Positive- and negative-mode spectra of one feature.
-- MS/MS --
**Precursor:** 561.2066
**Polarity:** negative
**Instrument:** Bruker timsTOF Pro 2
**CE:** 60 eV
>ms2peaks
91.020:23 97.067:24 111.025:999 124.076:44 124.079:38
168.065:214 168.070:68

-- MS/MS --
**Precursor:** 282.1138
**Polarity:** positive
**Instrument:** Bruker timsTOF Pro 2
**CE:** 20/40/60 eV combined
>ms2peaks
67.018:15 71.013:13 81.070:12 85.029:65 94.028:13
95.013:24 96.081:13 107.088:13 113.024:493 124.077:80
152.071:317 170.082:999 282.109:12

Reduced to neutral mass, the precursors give 281.1069 from 561.2066 as [2M-H]-, 281.1065 from 282.1138 as [M+H]+.
FORMULA: C14H16FNO4
FRAGMENTS: from the [M+H]+ precursor, 152.071 C8H10NO2+, 85.029 C4H5O2+
SMILES: CC(CNC(=O)C1CC1C(=O)O)Oc1ccccc1F
